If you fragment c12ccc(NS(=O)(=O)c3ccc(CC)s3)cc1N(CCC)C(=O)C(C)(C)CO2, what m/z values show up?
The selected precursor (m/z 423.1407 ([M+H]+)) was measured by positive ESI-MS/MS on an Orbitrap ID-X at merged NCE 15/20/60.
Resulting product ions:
135.0553 / 21, 136.0631 / 4, 149.0710 / 2, 163.0868 / 6 C9H11N2O+, 174.9885 / 5 C6H7O2S2+, 205.0974 / 62 C11H13N2O2+, 248.1516 / 100, 353.0987 / 10 C16H21N2O3S2+
